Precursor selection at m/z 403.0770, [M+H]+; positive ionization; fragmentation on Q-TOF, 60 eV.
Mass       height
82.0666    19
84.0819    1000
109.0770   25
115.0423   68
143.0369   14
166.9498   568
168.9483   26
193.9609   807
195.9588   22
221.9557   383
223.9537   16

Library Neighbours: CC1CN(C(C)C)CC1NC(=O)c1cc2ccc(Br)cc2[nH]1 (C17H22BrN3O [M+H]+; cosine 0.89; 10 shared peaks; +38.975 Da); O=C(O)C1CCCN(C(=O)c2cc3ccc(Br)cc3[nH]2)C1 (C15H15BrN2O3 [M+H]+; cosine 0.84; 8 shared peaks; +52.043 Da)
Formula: C18H19BrN4O2
Fragments: 221.9557 C9H5BrNO+, 193.9609 C8H5BrN+, 115.0423 C8H5N+, 84.0819 C5H10N+
Groups: amide; benzene ring; indole; piperidine; aryl bromide
Smiles: CCc1nc(C2CCCCN2C(=O)c2[nH]c3ccccc3c2Br)no1
